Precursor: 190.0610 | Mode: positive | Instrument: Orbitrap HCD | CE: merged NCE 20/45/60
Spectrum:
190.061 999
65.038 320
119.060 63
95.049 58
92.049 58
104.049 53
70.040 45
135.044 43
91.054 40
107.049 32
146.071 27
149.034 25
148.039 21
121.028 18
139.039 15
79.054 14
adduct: [M+H]+
formula: C9H7N3O2
smiles: n1(-c2ccc(C(=O)O)cc2)cncn1
